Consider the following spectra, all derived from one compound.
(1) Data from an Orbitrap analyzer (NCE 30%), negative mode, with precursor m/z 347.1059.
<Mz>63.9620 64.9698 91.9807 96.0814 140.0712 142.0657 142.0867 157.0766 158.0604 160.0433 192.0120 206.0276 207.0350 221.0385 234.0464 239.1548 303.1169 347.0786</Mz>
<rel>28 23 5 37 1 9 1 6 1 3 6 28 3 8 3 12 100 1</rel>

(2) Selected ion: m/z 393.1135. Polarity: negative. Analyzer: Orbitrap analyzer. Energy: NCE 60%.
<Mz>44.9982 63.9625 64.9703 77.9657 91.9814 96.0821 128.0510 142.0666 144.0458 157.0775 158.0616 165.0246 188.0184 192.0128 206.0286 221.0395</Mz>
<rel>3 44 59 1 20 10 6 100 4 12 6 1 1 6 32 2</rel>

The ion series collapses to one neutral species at 348.1132 from 347.1059 as [M-H]-; 348.1153 from 393.1135 as [M+HCOO]-.
formula	C17H20N2O4S
fragments	from the [M-H]- precursor, 303.1169 C16H19N2O2S-; 206.0276 C10H8NO2S-; 96.0814 C6H10N-; 64.9698 HO2S-; 63.9620 O2S-
smiles	CCC1C(C(=O)O)CCN1S(=O)(=O)c1c(C)ccc2cccnc12
